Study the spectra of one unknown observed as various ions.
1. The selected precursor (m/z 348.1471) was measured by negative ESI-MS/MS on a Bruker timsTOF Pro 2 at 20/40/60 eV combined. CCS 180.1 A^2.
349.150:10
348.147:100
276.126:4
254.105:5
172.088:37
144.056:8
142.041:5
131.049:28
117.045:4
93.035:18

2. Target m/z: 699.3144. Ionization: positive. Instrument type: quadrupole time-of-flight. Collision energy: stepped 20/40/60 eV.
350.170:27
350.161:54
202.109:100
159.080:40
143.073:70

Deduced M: 349.1544 from 348.1471 as [M-H]-, 349.1536 from 699.3144 as [2M+H]+.
Q: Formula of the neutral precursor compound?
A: C19H19N5O2
Q: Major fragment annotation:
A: from the [2M+H]+ precursor, 350.161 C19H20N5O2+, 202.109 C10H12N5+
Q: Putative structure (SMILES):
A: CC(Oc1ccccc1)C(=O)Nc1ccccc1-c1nnnn1C1CC1
